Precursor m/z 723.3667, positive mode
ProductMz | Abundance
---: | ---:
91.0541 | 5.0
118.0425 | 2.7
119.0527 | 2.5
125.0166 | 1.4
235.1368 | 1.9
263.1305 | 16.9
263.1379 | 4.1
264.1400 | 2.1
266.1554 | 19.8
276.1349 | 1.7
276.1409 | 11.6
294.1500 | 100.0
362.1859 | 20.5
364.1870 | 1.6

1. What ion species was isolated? [2M+H]+
2. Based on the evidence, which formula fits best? C22H23N3O2
3. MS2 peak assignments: 362.1859 C22H24N3O2+; 294.1500 C19H20NO2+; 276.1409 C19H18NO+; 266.1554 C18H20NO+; 91.0541 C7H7+
4. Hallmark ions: 91.0541 = benzyl/tropylium
5. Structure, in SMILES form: O=C(c1ccc(Cn2ccnc2)cc1)N1CCC(CO)(c2ccccc2)C1
6. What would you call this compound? (1-{4-[(1H-imidazol-1-yl)methyl]benzoyl}-3-phenylpyrrolidin-3-yl)methanol
7. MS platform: Bruker timsTOF Pro 2
8. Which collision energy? 60 eV
9. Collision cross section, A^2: 274.1
